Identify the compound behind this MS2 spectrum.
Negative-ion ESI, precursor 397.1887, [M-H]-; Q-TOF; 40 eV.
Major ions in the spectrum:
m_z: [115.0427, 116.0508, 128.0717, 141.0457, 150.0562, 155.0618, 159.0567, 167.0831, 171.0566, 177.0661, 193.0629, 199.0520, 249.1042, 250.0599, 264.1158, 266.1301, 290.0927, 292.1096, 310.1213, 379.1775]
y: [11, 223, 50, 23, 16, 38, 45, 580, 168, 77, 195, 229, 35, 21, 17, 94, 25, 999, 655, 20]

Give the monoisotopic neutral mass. 398.1954. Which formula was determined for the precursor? C21H25N4O4-. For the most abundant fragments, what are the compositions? 310.1213 C17H16N3O3-; 292.1096 C17H14N3O2-; 266.1301 C16H16N3O-; 199.0520 C11H7N2O2-; 193.0629 C9H9N2O3-; 171.0566 C10H7N2O-; 167.0831 C8H11N2O2-; 116.0508 C8H6N-. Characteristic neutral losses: C4H9NO (morpholine) to 310.1213. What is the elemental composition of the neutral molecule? C21H26N4O4. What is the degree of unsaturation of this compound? 11. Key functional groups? amide; benzene ring; indole; piperidine; morpholine. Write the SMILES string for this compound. C(NC(=O)c1cc2ccccc2[nH]1)C(=O)N1CCCCC1C(=O)N1CCOCC1. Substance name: N-{2-[2-(morpholine-4-carbonyl)piperidin-1-yl]-2-oxoethyl}-1H-indole-2-carboxamide.
